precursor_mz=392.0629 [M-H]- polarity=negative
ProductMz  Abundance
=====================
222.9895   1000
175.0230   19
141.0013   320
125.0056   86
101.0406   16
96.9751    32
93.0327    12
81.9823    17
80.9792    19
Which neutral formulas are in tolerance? C18H19NO5S2 (-0.7 ppm), C14H7F4N9O (-2.0 ppm), C13H19F4NO4S2 (+2.6 ppm); 180 CHNOPSFCl formulas within 10 ppm
From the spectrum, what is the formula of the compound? C18H19NO5S2
Please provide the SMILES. CC1C(C(=O)O)CCCN1C(=O)c1ccc(S(=O)(=O)c2ccccc2)s1
MS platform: Bruker timsTOF Pro 2
Collision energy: 40 eV
Collision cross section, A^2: 193.6
